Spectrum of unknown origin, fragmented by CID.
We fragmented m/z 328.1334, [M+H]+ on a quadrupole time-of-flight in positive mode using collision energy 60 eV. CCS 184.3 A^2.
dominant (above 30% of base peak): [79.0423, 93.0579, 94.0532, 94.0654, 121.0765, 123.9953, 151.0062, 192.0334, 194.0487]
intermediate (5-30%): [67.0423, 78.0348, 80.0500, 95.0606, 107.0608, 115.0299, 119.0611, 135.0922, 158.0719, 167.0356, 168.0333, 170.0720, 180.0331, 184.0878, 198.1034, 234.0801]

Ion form [M+H]+; neutral M computed as 328.1334 - 1.0073 = 327.1261.
A 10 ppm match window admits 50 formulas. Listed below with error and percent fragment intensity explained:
C13H19FN5O2P +0.3 ppm, 98%
C17H18ClN5 +3.2 ppm, 99%
C14H22ClN5S -7.1 ppm, 92%
Result: C17H18ClN5 (+3.2 ppm, RDBE 11). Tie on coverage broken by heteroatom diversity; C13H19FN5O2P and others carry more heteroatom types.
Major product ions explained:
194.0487 C9H9ClN3+, loss of C8H10N2
192.0334 C9H7ClN3+, loss of C8H12N2
151.0062 C7H4ClN2+, loss of C10H15N3
123.9953 C6H3ClN+, loss of C11H16N4
121.0765 C7H9N2+, loss of C10H10ClN3
94.0532 C5H6N2+, loss of C12H13ClN3
79.0423 C5H5N+, loss of C12H14ClN4
We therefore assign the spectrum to Cc1nc(N2CCN(c3ccncc3)C(C)C2)c(Cl)cc1C#N, a compound of formula C17H18ClN5.
